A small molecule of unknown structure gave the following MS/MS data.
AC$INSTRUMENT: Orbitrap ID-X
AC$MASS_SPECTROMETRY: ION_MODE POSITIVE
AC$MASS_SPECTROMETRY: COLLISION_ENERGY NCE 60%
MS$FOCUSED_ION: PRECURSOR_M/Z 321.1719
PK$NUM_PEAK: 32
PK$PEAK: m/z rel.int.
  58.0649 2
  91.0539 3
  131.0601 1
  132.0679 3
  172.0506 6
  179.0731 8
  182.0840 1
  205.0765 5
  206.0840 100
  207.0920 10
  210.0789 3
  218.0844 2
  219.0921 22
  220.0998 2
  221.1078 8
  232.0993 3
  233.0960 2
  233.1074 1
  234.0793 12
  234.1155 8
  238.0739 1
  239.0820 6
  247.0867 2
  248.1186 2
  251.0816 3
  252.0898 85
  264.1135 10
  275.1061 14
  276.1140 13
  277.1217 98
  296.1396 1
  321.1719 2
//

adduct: [M+H]+
neutral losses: C2H7N (dimethylamine or ethylamine) to 276.1140
formula: C19H20N4O
rdbe: 12
class: Phenylbenzimidazoles
smiles: CN(C)Cc1ccc(-c2nc3cccc4c3n2CCNC4=O)cc1
